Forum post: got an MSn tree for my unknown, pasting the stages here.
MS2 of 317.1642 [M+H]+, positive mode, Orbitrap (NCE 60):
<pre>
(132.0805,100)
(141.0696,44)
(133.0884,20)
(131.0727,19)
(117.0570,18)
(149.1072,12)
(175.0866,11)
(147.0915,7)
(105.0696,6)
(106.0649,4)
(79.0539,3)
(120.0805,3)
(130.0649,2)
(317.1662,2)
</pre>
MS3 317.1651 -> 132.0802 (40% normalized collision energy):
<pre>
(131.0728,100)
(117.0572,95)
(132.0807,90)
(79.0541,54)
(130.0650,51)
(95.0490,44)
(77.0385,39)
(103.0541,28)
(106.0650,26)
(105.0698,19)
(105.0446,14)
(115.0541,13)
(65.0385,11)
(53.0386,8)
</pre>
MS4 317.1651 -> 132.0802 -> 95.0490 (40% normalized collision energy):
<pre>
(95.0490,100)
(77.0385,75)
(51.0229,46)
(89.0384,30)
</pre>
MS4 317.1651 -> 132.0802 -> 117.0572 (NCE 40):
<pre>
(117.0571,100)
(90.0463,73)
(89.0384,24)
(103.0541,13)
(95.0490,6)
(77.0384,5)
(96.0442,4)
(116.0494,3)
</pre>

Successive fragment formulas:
C21H21N2O+ -(C12H11NO)-> C9H10N+ -(CH3)-> C8H7N+
Give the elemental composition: C21H20N2O. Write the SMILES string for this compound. O=C(Cc1cccc2ccccc12)NCc1ccc(C2CC2)nc1.
